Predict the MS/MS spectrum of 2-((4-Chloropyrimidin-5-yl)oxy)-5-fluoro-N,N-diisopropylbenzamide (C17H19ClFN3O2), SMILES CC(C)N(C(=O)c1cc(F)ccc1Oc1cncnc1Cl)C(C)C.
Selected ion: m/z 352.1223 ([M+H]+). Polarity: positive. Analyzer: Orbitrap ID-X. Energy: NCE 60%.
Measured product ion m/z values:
BEGIN PEAKS
> picco 251.002 int. 0.12 = C11H5ClFN2O2+
> picco 232.052 int. 0.35
> picco 223.991 int. 0.13
> picco 223.007 int. 0.17 = C10H5ClFN2O+
> picco 205.041 int. 0.72
> picco 204.057 int. 0.04
> picco 190.030 int. 0.05
> picco 189.046 int. 1.00 = C10H6FN2O+
> picco 187.030 int. 0.10 = C10H4FN2O+
> picco 177.046 int. 0.03
> picco 162.035 int. 0.04
> picco 147.035 int. 0.02
> picco 138.035 int. 0.04
> picco 130.017 int. 0.07
> picco 122.040 int. 0.03
> picco 95.024 int. 0.03 = C4H3N2O+
END PEAKS
